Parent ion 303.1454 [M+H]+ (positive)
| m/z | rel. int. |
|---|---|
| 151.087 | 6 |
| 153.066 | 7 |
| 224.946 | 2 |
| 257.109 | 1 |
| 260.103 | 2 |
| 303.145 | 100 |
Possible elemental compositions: C15H18N4O3 (+0.8 ppm), C13H20F2N4S (+1.5 ppm), C11H22F3N2O2P (+3.4 ppm), C13H23N2O4P (-4.7 ppm); 16 CHNOPSFCl formulas within 5 ppm. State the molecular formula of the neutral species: C15H18N4O3. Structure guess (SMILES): c1(N2CCN(C(=O)c3ncoc3C)CC2)cc(OC)ccn1. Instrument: Orbitrap ID-X. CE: NCE 20.
